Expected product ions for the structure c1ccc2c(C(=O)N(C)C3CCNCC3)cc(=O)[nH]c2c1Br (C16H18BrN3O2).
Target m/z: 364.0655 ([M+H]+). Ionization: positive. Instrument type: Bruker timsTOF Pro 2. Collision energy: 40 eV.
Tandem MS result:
- MAJOR, > 30 %: 84.081 [C5H10N+]
- MODERATE, 5–30 %: 82.065 [C5H8N+] 280.992 [C11H10BrN2O2+]
- MINOR, ≤ 5 %: 202.075 [C11H10N2O2+] 221.955 [C9H5BrNO+] 249.950 [C10H5BrNO2+] 251.948
